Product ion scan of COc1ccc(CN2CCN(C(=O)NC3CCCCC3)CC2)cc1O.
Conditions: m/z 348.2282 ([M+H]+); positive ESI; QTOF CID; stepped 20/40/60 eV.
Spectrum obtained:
HIGH	137.0603 [C8H9O2+] 223.1449 [C12H19N2O2+]
MID	94.0421 122.0369
Ion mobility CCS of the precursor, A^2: 190.2
